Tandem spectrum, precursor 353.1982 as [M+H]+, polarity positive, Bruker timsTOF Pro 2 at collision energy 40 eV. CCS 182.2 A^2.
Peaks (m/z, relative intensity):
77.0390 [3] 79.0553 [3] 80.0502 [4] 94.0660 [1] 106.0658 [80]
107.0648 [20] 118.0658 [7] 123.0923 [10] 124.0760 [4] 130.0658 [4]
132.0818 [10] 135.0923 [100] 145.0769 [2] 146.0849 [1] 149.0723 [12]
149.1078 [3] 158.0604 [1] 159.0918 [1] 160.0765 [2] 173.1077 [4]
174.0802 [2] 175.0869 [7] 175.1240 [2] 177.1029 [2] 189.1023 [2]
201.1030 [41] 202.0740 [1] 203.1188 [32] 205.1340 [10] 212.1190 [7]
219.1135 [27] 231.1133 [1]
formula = C20H24N4O2
smiles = C(NC(=O)C1CCC(=O)N(CC)C1c1ccncc1)c1ncccc1C
